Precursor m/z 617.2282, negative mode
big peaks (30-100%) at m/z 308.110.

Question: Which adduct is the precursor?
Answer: [2M-H]-
Question: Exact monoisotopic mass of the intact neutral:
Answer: 309.1176
Question: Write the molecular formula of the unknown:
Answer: C16H17F2NO3
Question: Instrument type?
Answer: Bruker timsTOF Pro 2
Question: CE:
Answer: 20 eV
Question: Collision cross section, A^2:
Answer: 236.6
